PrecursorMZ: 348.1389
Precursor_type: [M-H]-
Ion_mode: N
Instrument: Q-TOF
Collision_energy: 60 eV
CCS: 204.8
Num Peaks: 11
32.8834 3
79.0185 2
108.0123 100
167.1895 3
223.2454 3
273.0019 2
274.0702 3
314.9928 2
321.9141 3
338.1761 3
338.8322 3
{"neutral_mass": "349.1460", "candidate_formulas": "C17H23N3O3S (+0.5 ppm), C10H17F6N7 (+3.5 ppm), C14H21F6NO2 (-4.2 ppm), C13H22F2N5O2P (-5.0 ppm), C11H25F2N3O5S (-6.1 ppm); 60 CHNOPSFCl formulas within 10 ppm", "formula": "C17H23N3O3S", "fragments": "108.0123 C2H6NO2S-", "groups": "sulfonamide, urea, benzene ring, pyrrolidine", "smiles": "C1C(c2ccccc2)=CC2CCC1N2C(=O)NCCS(=O)(=O)NC"}
